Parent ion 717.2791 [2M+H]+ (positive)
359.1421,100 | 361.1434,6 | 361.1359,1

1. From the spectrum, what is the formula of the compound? C19H22N2O3S
2. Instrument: Bruker timsTOF Pro 2
3. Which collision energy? 20 eV
4. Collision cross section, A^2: 256.9
